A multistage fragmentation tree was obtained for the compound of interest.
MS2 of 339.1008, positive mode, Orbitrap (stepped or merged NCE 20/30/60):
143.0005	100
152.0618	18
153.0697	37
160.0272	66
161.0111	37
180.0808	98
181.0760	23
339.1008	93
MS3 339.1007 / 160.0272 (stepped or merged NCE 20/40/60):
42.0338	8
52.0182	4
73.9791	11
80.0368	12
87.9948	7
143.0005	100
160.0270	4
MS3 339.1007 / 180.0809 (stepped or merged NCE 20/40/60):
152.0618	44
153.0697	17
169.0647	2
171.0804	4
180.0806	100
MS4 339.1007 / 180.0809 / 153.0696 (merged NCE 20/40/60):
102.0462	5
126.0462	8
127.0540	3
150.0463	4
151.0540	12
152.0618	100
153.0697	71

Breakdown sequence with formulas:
C18H16ClN4O+, minus C13H9N gives C5H7ClN3O+
C18H16ClN4O+, minus C5H6ClN3O gives C13H10N+, minus CHN gives C12H9+
{"adduct": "[M+H]+", "formula": "C18H15ClN4O", "smiles": "c1c(Cl)c(C(=O)NN=Cc2ccc3c4c(cccc24)CC3)nn1C", "name": "4-chloro-N'-(1,2-dihydro-5-acenaphthylenylmethylene)-1-methyl-1H-pyrazole-3-carbohydrazide"}
